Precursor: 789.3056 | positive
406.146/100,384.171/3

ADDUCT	[2M+Na]+
FORMULA	C17H20F3N5O2
PRECURSOR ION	C34H40F6N10NaO4+
INSTRUMENT	Bruker timsTOF Pro 2
COLLISION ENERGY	40 eV
CCS	258.2
